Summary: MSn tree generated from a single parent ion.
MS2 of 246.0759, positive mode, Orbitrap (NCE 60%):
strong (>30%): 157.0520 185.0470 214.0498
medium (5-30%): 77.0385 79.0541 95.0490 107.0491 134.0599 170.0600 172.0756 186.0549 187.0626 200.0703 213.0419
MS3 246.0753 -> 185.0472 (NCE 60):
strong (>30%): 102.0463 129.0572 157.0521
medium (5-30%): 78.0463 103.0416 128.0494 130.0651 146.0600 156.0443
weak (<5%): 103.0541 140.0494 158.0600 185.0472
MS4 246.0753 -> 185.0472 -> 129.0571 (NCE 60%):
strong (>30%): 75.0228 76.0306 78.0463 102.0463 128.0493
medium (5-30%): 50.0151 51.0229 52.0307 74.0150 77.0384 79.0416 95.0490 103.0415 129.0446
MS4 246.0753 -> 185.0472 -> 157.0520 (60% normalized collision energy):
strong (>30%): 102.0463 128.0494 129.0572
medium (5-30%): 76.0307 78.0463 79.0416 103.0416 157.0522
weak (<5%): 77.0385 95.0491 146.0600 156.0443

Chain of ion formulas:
C13H12NO4+ -(C2H5O2)-> C11H7NO2+ -(C2O2)-> C9H7N+
C13H12NO4+ -(C2H5O2)-> C11H7NO2+ -(CO)-> C10H7NO+
Adduct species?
[M+H]+
Formula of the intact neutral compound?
C13H11NO4
Structural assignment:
COc1ccccc1-n1cc(C(=O)O)ccc1=O
What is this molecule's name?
1-(2-methoxyphenyl)-6-oxo-1,6-dihydropyridine-3-carboxylic acid
